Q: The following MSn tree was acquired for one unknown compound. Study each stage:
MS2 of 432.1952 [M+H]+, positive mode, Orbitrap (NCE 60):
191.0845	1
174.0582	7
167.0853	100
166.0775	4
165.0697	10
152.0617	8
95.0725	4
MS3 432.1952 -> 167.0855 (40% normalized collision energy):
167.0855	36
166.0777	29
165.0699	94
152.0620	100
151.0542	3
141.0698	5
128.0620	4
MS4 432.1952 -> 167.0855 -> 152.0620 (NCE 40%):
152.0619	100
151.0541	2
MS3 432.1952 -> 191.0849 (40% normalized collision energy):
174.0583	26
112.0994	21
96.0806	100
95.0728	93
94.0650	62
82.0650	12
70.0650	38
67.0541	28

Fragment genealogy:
C22H30N3O4S+ -(C9H19N3O4S)-> C13H11+ -(CH3)-> C12H8+
C22H30N3O4S+ -(C15H15NO2)-> C7H15N2O2S+
formula: C22H29N3O4S
smiles: COC1(CNC(=O)NC(c2ccccc2)c2ccccc2)CCN(S(C)(=O)=O)CC1
